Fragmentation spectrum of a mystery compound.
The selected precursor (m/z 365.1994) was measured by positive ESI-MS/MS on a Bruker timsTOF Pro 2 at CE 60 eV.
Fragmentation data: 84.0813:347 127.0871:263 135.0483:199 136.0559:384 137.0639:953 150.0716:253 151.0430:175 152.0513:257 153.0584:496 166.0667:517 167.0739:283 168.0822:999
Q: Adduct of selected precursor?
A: [M+H]+
Q: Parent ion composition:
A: C18H26FN4O3+
Q: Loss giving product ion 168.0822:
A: C9H15N3O2
Q: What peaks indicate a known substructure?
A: 84.0813 = tetrahydropyridinium (piperidine type)
Q: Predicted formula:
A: C18H25FN4O3
Q: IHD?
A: 8
Q: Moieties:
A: lactam; methoxy; aniline nitrogen; urea; benzene ring; piperazine; aryl fluoride
Q: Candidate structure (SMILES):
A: COc1cc(N2CCN(C(=O)NC3C(=O)NCCC3C)CC2)ccc1F
